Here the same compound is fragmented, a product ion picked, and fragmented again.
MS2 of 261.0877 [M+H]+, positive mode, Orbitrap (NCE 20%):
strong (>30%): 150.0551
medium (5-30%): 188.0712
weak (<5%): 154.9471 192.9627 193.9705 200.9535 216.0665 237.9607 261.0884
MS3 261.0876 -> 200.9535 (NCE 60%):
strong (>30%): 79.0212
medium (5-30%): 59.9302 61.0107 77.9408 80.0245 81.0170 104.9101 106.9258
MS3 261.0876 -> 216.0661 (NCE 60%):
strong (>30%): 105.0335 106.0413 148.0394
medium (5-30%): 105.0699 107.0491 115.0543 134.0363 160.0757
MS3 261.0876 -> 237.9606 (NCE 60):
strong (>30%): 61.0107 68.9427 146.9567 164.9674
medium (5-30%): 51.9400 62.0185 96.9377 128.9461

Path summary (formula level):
C13H13N2O4+ -(CH3NO)-> C12H10NO3+
{"formula": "C13H12N2O4", "smiles": "O=C1CCC(N2Cc3cc(O)ccc3C2=O)C(=O)N1"}
